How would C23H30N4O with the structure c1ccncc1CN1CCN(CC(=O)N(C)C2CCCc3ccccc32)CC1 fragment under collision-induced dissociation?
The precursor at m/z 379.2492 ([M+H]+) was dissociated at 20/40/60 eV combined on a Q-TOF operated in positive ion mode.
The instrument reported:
379.250 42 C23H31N4O+
249.172 60 C13H21N4O+
190.135 24 C11H16N3+
156.114 18 C7H14N3O+
147.092 6 C9H11N2+
131.086 100 C10H11+
129.071 6 C10H9+
116.062 6 C9H8+
115.055 2 C9H7+
97.077 8 C5H9N2+
94.066 11 C6H8N+
92.050 7 C6H6N+
91.055 26 C7H7+
84.069 2 C4H8N2+
Collision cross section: 197.7
